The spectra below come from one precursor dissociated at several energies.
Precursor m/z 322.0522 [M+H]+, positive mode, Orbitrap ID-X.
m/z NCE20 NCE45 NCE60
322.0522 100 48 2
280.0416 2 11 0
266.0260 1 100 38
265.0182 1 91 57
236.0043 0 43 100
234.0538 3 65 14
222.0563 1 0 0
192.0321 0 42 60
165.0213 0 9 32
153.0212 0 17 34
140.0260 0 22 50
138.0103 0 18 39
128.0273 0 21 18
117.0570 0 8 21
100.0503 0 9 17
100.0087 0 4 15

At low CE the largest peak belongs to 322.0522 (C13H13ClN5OS+); by high CE, 236.0043 (C10H7ClN3S+) is largest.
1. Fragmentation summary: 280.0416 C11H11ClN5S+; 266.0260 C10H9ClN5S+; 236.0043 C10H7ClN3S+; 234.0538 C10H9ClN5+; 165.0213 C8H6ClN2+; 153.0212 C7H6ClN2+; 140.0260 C7H7ClN+; 138.0103 C7H5ClN+
2. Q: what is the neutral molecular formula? C13H12ClN5OS
3. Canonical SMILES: CC(=O)CSc1nnc2n1N=CN(c1cccc(Cl)c1)C2
